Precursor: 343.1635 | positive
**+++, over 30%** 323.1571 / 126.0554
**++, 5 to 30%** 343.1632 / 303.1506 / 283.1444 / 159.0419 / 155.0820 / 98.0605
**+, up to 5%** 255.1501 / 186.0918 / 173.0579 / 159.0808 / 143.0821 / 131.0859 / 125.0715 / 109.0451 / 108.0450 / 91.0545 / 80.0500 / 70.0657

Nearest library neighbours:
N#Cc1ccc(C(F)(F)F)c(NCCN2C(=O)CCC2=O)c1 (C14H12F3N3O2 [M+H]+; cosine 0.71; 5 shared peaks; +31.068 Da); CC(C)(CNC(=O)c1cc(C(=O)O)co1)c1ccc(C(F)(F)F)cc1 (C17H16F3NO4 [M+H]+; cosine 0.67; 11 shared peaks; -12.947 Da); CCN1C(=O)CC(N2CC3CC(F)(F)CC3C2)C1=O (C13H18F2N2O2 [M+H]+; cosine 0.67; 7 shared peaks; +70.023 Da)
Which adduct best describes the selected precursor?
[M+H]+
Mass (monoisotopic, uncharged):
342.1555
Based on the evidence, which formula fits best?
C17H21F3N2O2
Observed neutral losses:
FH (hydrogen fluoride) to 323.1571
Annotation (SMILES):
CC(C)(CNC(=O)C1CCNC(=O)C1)c1ccc(C(F)(F)F)cc1
Compound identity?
N-{2-methyl-2-[4-(trifluoromethyl)phenyl]propyl}-2-oxopiperidine-4-carboxamide
Instrument:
Bruker timsTOF Pro 2
Which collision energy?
20/40/60 eV combined
Collision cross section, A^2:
171.1
